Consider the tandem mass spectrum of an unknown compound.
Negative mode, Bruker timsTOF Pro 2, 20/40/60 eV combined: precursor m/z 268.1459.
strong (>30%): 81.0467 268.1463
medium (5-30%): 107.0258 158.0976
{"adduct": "[M-H]-", "formula": "C16H19N3O", "smiles": "Cc1ccc2c(c1)C(NC(=O)Cc1ccn[nH]1)C(C)C2"}
